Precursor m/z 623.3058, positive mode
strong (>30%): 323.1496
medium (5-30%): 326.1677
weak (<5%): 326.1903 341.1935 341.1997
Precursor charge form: [2M+Na]+
What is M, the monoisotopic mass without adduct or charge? 300.1586
Give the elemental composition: C16H20N4O2
MS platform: Bruker timsTOF Pro 2
Energy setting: 20 eV
Collision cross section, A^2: 241.5
